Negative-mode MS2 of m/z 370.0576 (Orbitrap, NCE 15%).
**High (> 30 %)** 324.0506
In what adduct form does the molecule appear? [M+HCOO]-
Uncharged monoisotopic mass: 325.0594
Main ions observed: 324.0506 C15H10ClF3N3-
Which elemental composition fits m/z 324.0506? C15H10ClF3N3-
Which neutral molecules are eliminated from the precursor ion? CH2O2 (formic acid from the adduct) to 324.0506
Determine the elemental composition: C15H11ClF3N3
Which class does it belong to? Organoheterocyclic compounds / Benzimidazoles
SMILES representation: c1cc(Cn2c(N)nc3cc(C(F)(F)F)ccc32)ccc1Cl
